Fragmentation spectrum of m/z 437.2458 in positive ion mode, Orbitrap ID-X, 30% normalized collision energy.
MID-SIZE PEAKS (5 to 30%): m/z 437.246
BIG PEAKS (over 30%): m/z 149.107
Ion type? [M+H]+
Formulas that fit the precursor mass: C24H29FN6O (-0.4 ppm), C16H33FN8O3S (+1.1 ppm), C23H39ClF2OS (+1.6 ppm), C15H32N8O7 (-2.0 ppm), C19H29F5N6 (+2.6 ppm); 49 CHNOPSFCl formulas within 5 ppm
Molecular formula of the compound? C24H29FN6O
Which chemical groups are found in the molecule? methoxy; tertiary amine; benzene ring; piperazine; pyrazole; pyrimidine; aryl fluoride
Proposed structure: C1CCc2nn(C)c(CN3CCN(c4ncnc(-c5ccc(OC)cc5)c4F)CC3)c2C1
